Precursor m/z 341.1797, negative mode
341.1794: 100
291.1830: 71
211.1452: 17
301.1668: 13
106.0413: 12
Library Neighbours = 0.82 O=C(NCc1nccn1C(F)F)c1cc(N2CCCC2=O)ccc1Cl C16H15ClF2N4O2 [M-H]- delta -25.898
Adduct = [M-H]-
Candidate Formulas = C16H24F2N4O2 (+0.7 ppm), C11H22N10O3 (-1.9 ppm), C16H27FN4OS (-5.8 ppm), C14H26N6O2S (+9.3 ppm); 41 CHNOPSFCl formulas within 10 ppm
Formula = C16H24F2N4O2
Fragments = 301.1668 C16H21N4O2-, 291.1830 C15H23N4O2-, 211.1452 C11H19N2O2-
Smiles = CC(C)(C)C(=O)N1CCCC(C(=O)NCc2nccn2C(F)F)C1
Instrument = Bruker timsTOF Pro 2
Collision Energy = 20 eV
Ccs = 181.0
